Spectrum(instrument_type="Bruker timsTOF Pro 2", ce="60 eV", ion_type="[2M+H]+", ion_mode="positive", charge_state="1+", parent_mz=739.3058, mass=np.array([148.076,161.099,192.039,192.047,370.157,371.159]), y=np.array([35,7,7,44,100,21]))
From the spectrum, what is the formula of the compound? C20H20FN3O3. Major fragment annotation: 148.076 C9H10NO+. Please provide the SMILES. CN(C(=O)c1cc2c(cc1F)NC(=O)CC2)C1CCOC1c1cccnc1.
